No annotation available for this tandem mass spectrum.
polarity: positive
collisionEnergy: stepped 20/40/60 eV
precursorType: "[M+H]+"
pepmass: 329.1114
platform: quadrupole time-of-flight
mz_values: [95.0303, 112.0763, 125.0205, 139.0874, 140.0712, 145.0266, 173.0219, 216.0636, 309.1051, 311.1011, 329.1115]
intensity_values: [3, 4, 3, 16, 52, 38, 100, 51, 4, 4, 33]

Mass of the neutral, [M+H]+ basis: 329.1114 - 1.0073 = 328.1041 Da
Formula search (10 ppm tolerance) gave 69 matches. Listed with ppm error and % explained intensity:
C10H21FN4O3S2 +0.6 ppm, 99%
C15H15F3N2O3 +2.0 ppm, 100%
C9H16F3N6O2P +5.1 ppm, 100%
Rather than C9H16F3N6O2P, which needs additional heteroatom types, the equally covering C15H15F3N2O3 is selected (+2.0 ppm, RDBE 8).
Here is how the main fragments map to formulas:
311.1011 C15H14F3N2O2+, loss of water (H2O)
309.1051 C15H15F2N2O3+, loss of hydrogen fluoride (FH)
216.0636 C10H9F3NO+, loss of C5H7NO2
173.0219 C8H4F3O+, loss of C7H12N2O2
145.0266 C7H4F3+, loss of C8H12N2O3
112.0763 C6H10NO+, loss of C9H6F3NO2
Pieces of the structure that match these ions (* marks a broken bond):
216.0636 *CCNC(=O)c1cccc(C(F)F)c1F
173.0219 *C(=O)c1cccc(C(F)F)c1F
145.0266 *c1cccc(C(F)F)c1F
The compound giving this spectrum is 3-(difluoromethyl)-N-[2-(2,6-dioxopiperidin-1-yl)ethyl]-2-fluorobenzamide, C15H15F3N2O3, SMILES O=C(NCCN1C(=O)CCCC1=O)c1cccc(C(F)F)c1F.
